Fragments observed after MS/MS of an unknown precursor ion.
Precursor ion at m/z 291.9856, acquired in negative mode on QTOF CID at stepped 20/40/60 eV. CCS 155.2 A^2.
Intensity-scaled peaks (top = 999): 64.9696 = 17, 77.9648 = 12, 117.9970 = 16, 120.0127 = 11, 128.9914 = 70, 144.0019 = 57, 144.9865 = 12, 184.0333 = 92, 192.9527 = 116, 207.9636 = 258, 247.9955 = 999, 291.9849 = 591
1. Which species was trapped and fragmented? [M-H]-
2. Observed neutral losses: CO2 (carbon dioxide) to 247.9955
3. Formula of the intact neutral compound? C10H9ClFNO4S
4. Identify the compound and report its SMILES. O=C1CC(NS(=O)(=O)c2cc(F)cc(Cl)c2)CO1
